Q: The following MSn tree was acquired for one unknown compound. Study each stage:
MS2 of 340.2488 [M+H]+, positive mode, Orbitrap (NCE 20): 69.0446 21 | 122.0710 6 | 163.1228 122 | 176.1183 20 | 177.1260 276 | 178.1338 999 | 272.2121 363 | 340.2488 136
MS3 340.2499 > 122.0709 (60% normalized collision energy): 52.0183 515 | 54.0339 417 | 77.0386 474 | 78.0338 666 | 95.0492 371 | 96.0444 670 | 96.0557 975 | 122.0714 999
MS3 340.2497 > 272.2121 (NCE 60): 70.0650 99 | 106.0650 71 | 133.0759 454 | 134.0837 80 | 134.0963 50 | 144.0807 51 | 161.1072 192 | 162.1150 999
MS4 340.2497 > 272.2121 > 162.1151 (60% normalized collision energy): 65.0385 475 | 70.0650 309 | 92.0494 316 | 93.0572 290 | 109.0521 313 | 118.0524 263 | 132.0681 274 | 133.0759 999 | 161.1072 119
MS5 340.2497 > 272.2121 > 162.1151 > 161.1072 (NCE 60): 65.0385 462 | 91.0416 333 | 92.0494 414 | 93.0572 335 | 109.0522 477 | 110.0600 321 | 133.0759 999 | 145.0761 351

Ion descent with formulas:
C20H30N5+ -(C14H22N2)-> C6H8N3+
C20H30N5+ -(C3H4N2)-> C17H26N3+ -(C7H12N)-> C10H14N2+ -(H)-> C10H13N2+
Question: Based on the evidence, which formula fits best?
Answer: C20H29N5
Question: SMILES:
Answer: C1CCCCC1C(NCc1ccnc(N2CCCC2)c1)c1ncc[nH]1
